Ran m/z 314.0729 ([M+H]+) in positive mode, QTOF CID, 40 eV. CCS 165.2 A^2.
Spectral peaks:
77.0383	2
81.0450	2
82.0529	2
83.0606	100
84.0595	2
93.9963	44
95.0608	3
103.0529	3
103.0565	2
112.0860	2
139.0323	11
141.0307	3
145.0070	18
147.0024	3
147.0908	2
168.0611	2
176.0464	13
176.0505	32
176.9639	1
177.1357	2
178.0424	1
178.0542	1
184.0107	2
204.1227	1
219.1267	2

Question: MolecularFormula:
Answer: C13H16ClN3O2S
Question: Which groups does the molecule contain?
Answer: sulfonamide; benzene ring; pyrazole; aryl chloride
Question: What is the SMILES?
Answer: CC(c1ccc(Cl)cc1)N(C)S(=O)(=O)c1cnn(C)c1
